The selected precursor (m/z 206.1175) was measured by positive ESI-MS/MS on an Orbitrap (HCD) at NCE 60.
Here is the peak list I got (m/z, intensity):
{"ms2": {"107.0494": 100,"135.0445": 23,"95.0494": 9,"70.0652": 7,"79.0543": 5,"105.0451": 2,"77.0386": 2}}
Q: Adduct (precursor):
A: [M+H]+
Q: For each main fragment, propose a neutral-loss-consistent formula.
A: 135.0445 C8H7O2+; 107.0494 C7H7O+; 95.0494 C6H7O+; 79.0543 C6H7+; 70.0652 C4H8N+
Q: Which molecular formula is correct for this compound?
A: C12H15NO2
Q: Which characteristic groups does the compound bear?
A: carboxylic acid; tertiary amine; benzene ring; pyrrolidine
Q: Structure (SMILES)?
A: O=C(O)c1ccc(CN2CCCC2)cc1
